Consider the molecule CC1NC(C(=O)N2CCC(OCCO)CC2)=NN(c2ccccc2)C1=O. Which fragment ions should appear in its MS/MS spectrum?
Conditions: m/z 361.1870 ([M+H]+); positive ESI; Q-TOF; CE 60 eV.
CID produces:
-----
81.0451 | 86 [C4H5N2+]
82.0645 | 107 [C5H8N+]
83.0607 | 64 [C4H7N2+]
84.0807 | 577 [C5H10N+]
92.0494 | 1000 [C6H6N+]
107.0594 | 65 [C6H7N2+]
109.0398 | 81 [C5H5N2O+]
110.0601 | 154 [C6H8NO+]
118.0531 | 216 [C7H6N2+]
119.0611 | 252 [C7H7N2+]
126.0663 | 134 [C5H8N3O+]
128.0708 | 108 [C6H10NO2+]
133.0774 | 64 [C8H9N2+]
146.0608 | 196 [C9H8NO+]
160.0875 | 337 [C9H10N3+]
180.1141 | 70 [C9H14N3O+]
-----
